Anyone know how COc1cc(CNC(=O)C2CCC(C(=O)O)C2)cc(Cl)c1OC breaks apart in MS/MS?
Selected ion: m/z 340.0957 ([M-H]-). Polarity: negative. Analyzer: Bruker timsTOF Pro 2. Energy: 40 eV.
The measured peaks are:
138.0560   76 C7H8NO2-
148.0401   14 C8H6NO2-
154.9913   11 C7H4ClO2-
168.9934   41
176.0712   8 C10H10NO2-
184.0166   100 C8H7ClNO2-
200.1081   34 C13H14NO-
254.0580   7 C12H13ClNO3-
266.0579   42 C13H13ClNO3-
280.0746   7 C14H15ClNO3-
325.0728   64 C15H16ClNO5-
340.0948   6 C16H19ClNO5-
